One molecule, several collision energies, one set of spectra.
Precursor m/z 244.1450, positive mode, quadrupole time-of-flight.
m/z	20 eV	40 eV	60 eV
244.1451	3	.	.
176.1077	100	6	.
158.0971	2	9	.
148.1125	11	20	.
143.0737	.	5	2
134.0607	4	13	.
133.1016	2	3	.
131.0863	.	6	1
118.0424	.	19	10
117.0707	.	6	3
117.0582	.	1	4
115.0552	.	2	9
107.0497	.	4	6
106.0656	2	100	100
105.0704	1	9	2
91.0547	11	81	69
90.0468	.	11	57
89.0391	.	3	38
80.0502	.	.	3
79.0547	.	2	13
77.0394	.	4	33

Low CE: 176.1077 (C11H14NO+) most intense. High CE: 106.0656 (C7H8N+) most intense.
Which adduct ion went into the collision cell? [M+H]+. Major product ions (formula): 176.1077 C11H14NO+, 148.1125 C10H14N+, 134.0607 C8H8NO+, 106.0656 C7H8N+, 91.0547 C7H7+, 90.0468 C7H6+, 89.0391 C7H5+, 79.0547 C6H7+. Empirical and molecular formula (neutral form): C14H17N3O. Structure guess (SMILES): CC(C)NC(=O)c1ccc(Cn2cccn2)cc1.
